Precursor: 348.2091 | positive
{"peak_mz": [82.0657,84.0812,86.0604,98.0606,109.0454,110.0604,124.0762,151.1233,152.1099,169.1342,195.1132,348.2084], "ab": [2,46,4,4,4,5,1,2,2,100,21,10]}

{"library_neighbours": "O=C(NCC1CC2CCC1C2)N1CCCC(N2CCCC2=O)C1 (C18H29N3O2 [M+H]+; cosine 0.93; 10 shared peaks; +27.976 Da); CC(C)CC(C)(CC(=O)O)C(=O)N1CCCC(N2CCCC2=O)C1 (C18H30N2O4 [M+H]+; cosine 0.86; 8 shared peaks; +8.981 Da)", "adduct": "[M+H]+", "formula": "C19H26FN3O2", "fragments": "195.1132 C10H15N2O2+; 169.1342 C9H17N2O+; 110.0604 C6H8NO+; 86.0604 C4H8NO+; 84.0812 C5H10N+", "groups": "lactam; urea; benzene ring; piperidine; aryl fluoride", "smiles": "CC(Cc1ccccc1F)NC(=O)N1CCCC(N2CCCC2=O)C1", "instrument": "Bruker timsTOF Pro 2", "collision_energy": "stepped 20/40/60 eV", "ccs": "181.8"}
